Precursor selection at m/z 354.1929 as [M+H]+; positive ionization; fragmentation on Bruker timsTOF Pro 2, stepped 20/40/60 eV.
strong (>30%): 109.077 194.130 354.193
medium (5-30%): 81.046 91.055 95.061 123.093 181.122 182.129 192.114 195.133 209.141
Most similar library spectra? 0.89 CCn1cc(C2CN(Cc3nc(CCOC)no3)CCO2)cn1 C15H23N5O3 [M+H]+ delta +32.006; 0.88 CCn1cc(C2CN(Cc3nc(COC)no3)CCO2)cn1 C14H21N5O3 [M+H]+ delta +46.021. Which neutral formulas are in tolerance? C19H23N5O2 (+1.3 ppm), C16H24FN5O3 (-2.0 ppm), C14H29FN3O4P (-6.6 ppm), C17H22F3N5 (+8.2 ppm); 34 CHNOPSFCl formulas within 10 ppm. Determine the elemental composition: C19H23N5O2. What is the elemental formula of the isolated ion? C19H24N5O2+. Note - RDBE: 11. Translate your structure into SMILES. n1oc(CN2CCOC(c3cnn(CC)c3)C2)nc1Cc1ccccc1. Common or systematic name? 4-[(3-benzyl-1,2,4-oxadiazol-5-yl)methyl]-2-(1-ethyl-1H-pyrazol-4-yl)morpholine.
